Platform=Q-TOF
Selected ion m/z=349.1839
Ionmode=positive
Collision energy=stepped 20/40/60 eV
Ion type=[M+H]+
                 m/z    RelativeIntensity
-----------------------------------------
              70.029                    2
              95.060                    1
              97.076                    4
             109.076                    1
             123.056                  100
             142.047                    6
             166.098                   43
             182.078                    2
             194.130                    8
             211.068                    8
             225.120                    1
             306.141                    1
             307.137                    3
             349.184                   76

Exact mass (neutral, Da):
348.1762
Composition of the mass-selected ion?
C18H23F2N4O+
Propose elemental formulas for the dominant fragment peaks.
211.068 C10H9F2N2O+, 194.130 C10H16N3O+, 166.098 C8H12N3O+, 142.047 C7H6F2N+, 123.056 C6H7N2O+
Candidate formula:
C18H22F2N4O
Rings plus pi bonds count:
9
Which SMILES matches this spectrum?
Cc1cc(C(=O)N2CCN(c3ccc(F)cc3F)CCC2C)n(C)n1
